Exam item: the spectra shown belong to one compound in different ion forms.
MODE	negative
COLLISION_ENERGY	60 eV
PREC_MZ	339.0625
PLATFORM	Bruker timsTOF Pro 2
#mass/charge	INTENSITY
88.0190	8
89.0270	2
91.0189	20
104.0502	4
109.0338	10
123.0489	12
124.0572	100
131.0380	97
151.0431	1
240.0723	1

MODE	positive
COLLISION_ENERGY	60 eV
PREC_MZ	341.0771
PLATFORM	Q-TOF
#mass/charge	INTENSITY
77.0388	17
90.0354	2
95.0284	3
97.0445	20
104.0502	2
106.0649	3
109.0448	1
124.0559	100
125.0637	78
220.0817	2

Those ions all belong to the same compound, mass 340.0698 from 339.0625 as [M-H]-; 340.0698 from 341.0771 as [M+H]+.
Formula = C15H14F2N2O3S
Fragments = from the [M+H]+ precursor, 124.0559 C7H7FN+, 97.0445 C6H6F+, 95.0284 C6H4F+, 77.0388 C6H5+
Smiles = CC(=O)Nc1cc(S(=O)(=O)Nc2ccc(F)c(C)c2)ccc1F
